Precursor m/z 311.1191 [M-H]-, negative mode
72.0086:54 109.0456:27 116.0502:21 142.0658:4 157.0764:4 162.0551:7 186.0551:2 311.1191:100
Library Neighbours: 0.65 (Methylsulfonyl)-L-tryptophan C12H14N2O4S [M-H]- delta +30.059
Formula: C18H17FN2O2
Rdbe: 11
Name: N-(2-fluorobenzyl)tryptophan
Smiles: O=C(O)C(Cc1c[nH]c2ccccc12)NCc1ccccc1F
Instrument: Orbitrap ID-X
Collision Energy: merged NCE 20/30/60
